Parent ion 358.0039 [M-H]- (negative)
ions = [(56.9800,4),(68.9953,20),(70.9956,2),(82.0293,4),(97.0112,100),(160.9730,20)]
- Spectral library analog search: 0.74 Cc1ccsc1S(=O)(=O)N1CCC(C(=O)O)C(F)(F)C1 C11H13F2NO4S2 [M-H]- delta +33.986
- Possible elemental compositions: C11H12F3NO5S2 (+0.8 ppm), C14H9ClF3N3OS (+1.3 ppm), C7H17ClF2N3O3PS2 (+1.7 ppm), C10H16ClFN3O2PS2 (+4.9 ppm); 65 CHNOPSFCl formulas within 5 ppm
- What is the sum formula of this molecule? C11H12F3NO5S2
- Precursor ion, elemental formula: C11H11F3NO5S2-
- double_bond_equivalents: 5
- Detected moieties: carboxylic acid; alcohol; sulfonamide; pyrrolidine; thiophene; trifluoromethyl
- SMILES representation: Cc1csc(C(=O)O)c1S(=O)(=O)N1CCC(O)(C(F)(F)F)C1
- Which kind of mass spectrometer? Orbitrap ID-X
- Energy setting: NCE 60
